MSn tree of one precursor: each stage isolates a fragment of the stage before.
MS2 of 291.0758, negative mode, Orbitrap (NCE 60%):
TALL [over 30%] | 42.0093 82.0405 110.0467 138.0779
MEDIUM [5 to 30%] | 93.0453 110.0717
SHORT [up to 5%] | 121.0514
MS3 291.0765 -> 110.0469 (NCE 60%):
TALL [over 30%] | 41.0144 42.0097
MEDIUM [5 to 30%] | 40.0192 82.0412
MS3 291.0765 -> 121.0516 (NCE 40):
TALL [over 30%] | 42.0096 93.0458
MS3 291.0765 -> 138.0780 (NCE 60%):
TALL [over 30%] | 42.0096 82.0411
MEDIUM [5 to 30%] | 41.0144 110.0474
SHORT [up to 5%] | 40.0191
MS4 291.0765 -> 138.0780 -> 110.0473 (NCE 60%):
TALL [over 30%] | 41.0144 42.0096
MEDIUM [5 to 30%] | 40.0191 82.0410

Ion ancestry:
C12H12ClN6O- -(C9H8ClNO)-> C3H4N5-
C12H12ClN6O- -(C7H7ClN2O)-> C5H5N4-
C12H12ClN6O- -(C7H4ClNO)-> C5H8N5- -(C2H4)-> C3H4N5-
Adduct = [M-H]-
Formula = C12H13ClN6O
Smiles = O=C(Nc1cccc(Cl)c1)NC1(c2nn[nH]n2)CCC1
